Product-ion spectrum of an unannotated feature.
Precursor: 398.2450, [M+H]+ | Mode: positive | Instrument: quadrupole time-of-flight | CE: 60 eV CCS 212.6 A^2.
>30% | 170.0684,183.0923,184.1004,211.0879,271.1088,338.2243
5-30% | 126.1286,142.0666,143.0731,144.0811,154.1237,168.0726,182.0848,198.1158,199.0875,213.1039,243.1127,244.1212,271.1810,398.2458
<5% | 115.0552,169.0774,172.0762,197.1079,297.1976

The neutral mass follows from [M+H]+ as 398.2450 - 1.0073 = 397.2377 Da.
Searched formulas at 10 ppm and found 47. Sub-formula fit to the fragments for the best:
C23H31N3O3 +3.0 ppm, 91%
C21H28FN7 -3.3 ppm, 75%
C19H35F3NO2P +5.0 ppm, 65%
C17H32N7O2P +5.6 ppm, 70%
C16H28FN9O2 +6.9 ppm, 70%
Alternative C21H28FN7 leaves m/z 244.1212 unexplained; C23H31N3O3 annotates it as C14H16N2O2+.
The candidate C23H31N3O3 wins on explained fragment intensity; error +3.0 ppm, RDBE 10.
Assigned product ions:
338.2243 C21H28N3O+, loss of acetic acid (C2H4O2)
271.1088 C15H15N2O3+, loss of C8H17N
244.1212 C14H16N2O2+, loss of C9H16NO
211.0879 C13H11N2O+, loss of C10H21NO2
184.1004 C12H12N2+, loss of C11H20NO3
183.0923 C12H11N2+, loss of C11H21NO3
144.0811 C10H10N+, loss of C13H22N2O3
143.0731 C10H9N+, loss of C13H23N2O3
142.0666 C10H8N+, loss of C13H24N2O3
Fragment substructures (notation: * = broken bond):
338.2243 *Cc1c(C)nn(-c2ccc(C(=O)N3CCCC(CCC)C3)cc2)c1C
271.1088 *C(=O)c1ccc(-n2nc(C)c(CCC(=O)O)c2C)cc1
244.1212 *c1ccc(-n2nc(C)c(CCC(=O)O)c2C)cc1
211.0879 *Cc1c(C)nn(-c2ccc(C(*)=O)cc2)c1C
Pretty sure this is c1cc(C(=O)N2CCCC(CCC)C2)ccc1-n1nc(C)c(CCC(=O)O)c1C - formula checks out as C23H31N3O3.
